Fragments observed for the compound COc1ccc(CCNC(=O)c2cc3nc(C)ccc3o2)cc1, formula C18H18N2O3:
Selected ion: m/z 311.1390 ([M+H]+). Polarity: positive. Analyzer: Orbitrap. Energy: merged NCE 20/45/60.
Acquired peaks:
79.0540 : 0.17 C6H7+, 120.0568 : 0.16 C8H8O+, 133.0521 : 0.72 C8H7NO+, 134.0599 : 0.58 C8H8NO+, 135.0802 : 0.26 C9H11O+, 160.0392 : 0.14 C9H6NO2+, 177.0658 : 0.21 C9H9N2O2+, 311.1390 : 1.00 C18H19N2O3+
